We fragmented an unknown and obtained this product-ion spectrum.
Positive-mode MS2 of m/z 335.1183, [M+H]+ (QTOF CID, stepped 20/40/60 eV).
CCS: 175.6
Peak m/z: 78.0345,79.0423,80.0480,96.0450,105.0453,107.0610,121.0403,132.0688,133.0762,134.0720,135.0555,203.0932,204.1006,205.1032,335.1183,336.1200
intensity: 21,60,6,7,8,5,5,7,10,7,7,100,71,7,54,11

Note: [M+H]+ assumed; M = 335.1183 - 1.0073 = 334.1110 Da.
77 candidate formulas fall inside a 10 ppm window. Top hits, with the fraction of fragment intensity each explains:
C15H16ClFN6 +0.4 ppm, 97%
C10H13F3N8O2 -1.0 ppm, 97%
C15H15F5N2O +1.7 ppm, 97%
C20H15FN2O2 -2.2 ppm, 97%
C15H18N4O3S +3.2 ppm, 97%
Both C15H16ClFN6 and C15H18N4O3S rationalize the MS/MS pattern to the same extent, and the correct formula is C15H18N4O3S (+3.2 ppm, RDBE 9).
MS2 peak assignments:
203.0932 C10H11N4O+, loss of C5H8O2S
96.0450 C5H6NO+, loss of C10H13N3O2S
79.0423 C5H5N+, loss of C10H14N3O3S
78.0345 C5H4N+, loss of C10H15N3O3S
Suggested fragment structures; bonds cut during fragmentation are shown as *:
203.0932 *Nc1c(C)nn(C)c1Oc1cccnc1
96.0450 *Oc1cccnc1
79.0423 *c1cccnc1
78.0345 *c1cccnc1
Best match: N-[1,3-dimethyl-5-(pyridin-3-yloxy)-1H-pyrazol-4-yl]pent-4-yne-1-sulfonamide (C15H18N4O3S), SMILES C#CCCCS(=O)(=O)Nc1c(C)nn(C)c1Oc1cccnc1
